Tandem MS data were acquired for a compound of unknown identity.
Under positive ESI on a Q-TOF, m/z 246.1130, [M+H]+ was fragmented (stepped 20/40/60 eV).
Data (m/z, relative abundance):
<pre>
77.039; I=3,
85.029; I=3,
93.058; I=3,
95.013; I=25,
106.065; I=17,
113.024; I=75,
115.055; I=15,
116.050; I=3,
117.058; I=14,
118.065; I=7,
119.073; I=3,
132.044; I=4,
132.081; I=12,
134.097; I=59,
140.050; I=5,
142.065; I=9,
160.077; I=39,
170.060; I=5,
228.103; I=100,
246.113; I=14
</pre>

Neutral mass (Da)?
245.1052
Any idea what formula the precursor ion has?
C14H16NO3+
What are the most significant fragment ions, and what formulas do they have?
228.103 C14H14NO2+, 134.097 C9H12N+, 113.024 C5H5O3+
Calculated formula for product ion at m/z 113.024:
C5H5O3+
What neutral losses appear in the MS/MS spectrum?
H2O (water) to 228.103
Molecular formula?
C14H15NO3
Calc. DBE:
8
Identify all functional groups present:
carboxylic acid, amide, benzene ring
Resolved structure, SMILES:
CC1CN(C(=O)C2(C(=O)O)CC2)c2ccccc21
